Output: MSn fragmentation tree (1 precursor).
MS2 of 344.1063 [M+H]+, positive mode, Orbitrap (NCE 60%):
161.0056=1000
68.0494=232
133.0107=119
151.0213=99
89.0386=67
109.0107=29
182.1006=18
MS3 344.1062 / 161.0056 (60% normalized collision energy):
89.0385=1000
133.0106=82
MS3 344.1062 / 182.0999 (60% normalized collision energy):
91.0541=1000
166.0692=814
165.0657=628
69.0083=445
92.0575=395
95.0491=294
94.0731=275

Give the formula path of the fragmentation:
C17H18N3O3S+, minus C8H13N3O2 gives C9H5OS+
{"formula": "C17H17N3O3S", "smiles": "CCc1nnc(C2CC(O)CN2C(=O)c2csc3ccccc23)o1", "name": "(3R,5R)-1-(1-benzothiophene-3-carbonyl)-5-(5-ethyl-1,3,4-oxadiazol-2-yl)pyrrolidin-3-ol"}
